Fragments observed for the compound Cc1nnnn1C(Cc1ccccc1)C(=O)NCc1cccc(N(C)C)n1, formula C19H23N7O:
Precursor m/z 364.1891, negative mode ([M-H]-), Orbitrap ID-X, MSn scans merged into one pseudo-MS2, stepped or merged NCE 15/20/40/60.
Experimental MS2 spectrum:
83.0358 / 999 C2H3N4-; 42.0093 / 107
